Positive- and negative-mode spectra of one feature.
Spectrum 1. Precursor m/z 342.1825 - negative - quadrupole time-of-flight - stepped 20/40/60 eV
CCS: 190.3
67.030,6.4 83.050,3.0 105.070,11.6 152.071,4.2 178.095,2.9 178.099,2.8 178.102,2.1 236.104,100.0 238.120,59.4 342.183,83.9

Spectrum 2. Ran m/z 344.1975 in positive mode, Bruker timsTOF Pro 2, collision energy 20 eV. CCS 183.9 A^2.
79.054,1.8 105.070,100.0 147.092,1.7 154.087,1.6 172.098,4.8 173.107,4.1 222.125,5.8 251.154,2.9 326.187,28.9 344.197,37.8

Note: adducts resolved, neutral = 343.1898 from 342.1825 as [M-H]-; 343.1902 from 344.1975 as [M+H]+.
Q: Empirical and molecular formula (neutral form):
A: C19H25N3O3
Q: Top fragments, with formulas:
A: from the [M+H]+ precursor, 326.187 C19H24N3O2+; 222.125 C11H16N3O2+; 172.098 C8H14NO3+; 105.070 C8H9+
Q: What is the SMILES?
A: Cc1ccccc1COCC(=O)NC1CC(Cn2cccn2)CC1O
